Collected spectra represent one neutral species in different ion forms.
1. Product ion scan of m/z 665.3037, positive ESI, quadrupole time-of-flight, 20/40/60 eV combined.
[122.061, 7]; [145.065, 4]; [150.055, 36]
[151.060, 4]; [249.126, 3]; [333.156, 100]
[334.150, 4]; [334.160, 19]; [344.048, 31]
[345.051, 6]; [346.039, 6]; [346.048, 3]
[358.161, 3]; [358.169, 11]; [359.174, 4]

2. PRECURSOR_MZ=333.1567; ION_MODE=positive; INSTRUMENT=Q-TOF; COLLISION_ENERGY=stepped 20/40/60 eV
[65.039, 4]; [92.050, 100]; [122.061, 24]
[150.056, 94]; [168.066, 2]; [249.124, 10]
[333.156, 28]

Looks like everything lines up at 332.1482 from 665.3037 as [2M+H]+, 332.1494 from 333.1567 as [M+H]+ neutral.
Question: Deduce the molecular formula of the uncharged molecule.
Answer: C16H20N4O4
Question: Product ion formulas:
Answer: from the [M+H]+ precursor, 249.124 C13H17N2O3+, 150.056 C8H8NO2+, 122.061 C7H8NO+, 92.050 C6H6N+, 65.039 C5H5+
Question: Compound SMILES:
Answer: N1(C(=O)c2ncc(C)cc2OC)CC(OC)CC1c1nc(C)no1
